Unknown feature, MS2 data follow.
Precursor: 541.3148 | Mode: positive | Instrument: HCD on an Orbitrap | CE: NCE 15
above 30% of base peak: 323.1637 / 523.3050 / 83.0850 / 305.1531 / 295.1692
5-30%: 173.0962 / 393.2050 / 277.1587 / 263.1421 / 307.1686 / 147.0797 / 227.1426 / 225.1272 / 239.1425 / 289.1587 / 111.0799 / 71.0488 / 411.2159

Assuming [M+H]+, what neutral mass results? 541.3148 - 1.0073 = 540.3075 Da.
Q: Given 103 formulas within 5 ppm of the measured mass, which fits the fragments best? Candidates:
C33H45FO3S +0.3 ppm, 100%
C26H45FN6OS2 -0.9 ppm, 83%
C26H37FN10O2 -1.8 ppm, 96%
C32H44O7 -2.2 ppm, 100%
Tie-break: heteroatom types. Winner C32H44O7 (-2.2 ppm, RDBE 11); runner-up C33H45FO3S needs more element kinds.
Peak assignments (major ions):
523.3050 C32H43O6+, loss of water (H2O)
323.1637 C21H23O3+, loss of C11H22O4
305.1531 C21H21O2+, loss of C11H24O5
295.1692 C20H23O2+, loss of C12H22O5
83.0850 C6H11+, loss of C26H34O7
On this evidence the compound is Ciclesonide (C32H44O7), SMILES CC(C)C(=O)OCC(=O)C12OC(C3CCCCC3)OC1CC1C3CCC4=CC(=O)C=CC4(C)C3C(O)CC12C.
